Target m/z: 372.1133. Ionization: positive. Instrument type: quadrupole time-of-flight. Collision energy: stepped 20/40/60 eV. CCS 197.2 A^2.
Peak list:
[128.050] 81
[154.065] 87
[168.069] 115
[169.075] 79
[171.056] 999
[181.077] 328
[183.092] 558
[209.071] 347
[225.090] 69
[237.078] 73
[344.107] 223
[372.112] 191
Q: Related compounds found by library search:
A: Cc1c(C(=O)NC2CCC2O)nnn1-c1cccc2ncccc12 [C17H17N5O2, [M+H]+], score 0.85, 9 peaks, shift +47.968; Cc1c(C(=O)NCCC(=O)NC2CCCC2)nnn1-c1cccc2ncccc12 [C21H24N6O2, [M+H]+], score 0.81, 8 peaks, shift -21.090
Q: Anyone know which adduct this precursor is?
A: [M+H]+
Q: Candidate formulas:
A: C17H17N5O3S (+2.2 ppm), C9H18F5N5O3S (+2.6 ppm), C16H19ClFN3O4 (+3.3 ppm), C18H18N3O4P (+6.8 ppm); 114 CHNOPSFCl formulas within 10 ppm
Q: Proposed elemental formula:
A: C17H17N5O3S
Q: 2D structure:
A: Cc1c(C(=O)NC2CCS(=O)(=O)C2)nnn1-c1cccc2ncccc12
